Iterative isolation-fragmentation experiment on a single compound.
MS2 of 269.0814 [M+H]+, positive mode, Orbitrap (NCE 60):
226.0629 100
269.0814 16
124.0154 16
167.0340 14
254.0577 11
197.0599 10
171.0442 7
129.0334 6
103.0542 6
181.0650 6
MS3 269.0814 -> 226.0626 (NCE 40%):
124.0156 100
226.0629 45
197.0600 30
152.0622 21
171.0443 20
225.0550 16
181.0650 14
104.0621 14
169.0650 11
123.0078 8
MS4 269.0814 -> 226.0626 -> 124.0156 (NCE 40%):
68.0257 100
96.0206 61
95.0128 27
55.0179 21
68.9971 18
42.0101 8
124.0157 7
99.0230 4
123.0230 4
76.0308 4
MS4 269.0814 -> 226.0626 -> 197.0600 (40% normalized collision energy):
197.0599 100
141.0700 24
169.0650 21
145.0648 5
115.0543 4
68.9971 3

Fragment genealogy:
C16H13O4+ -(C2H3O)-> C14H10O3+ -(CHO)-> C13H9O2+
MolecularFormula: C16H12O4. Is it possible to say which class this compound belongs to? O-methylated flavonoids. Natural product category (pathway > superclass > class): Shikimates and Phenylpropanoids; Flavonoids. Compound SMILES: COc1cc(O)c2c(=O)cc(-c3ccccc3)oc2c1. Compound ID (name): Tectochrysin. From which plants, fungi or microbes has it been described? Kaempferia parviflora, Alpinia oxyphylla and 27 more.
